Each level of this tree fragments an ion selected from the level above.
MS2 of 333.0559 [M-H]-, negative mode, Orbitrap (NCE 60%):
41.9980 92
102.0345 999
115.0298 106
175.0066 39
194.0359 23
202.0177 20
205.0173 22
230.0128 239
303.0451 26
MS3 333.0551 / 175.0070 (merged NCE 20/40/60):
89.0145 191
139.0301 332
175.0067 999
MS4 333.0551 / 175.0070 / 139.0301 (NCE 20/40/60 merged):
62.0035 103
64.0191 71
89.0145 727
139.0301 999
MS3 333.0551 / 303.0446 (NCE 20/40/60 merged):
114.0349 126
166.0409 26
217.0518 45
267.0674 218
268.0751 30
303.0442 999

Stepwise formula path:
C18H10ClN4O-, minus CH2O gives C17H8ClN4-
FORMULA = C18H11ClN4O
SMILES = N#Cc1ccc(C(=O)Nc2cnc(-c3cccc(Cl)c3)nc2)cc1
